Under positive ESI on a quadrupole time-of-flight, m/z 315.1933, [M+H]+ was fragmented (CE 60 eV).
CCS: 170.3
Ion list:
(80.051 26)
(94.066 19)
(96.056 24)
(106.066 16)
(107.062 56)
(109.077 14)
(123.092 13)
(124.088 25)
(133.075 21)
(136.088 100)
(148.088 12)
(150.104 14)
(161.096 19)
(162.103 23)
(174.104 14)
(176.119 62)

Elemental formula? C16H22N6O. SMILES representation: c1(C2CCCN(c3ncc(C)c(C)n3)C2)n[nH]cc1NC(C)=O.
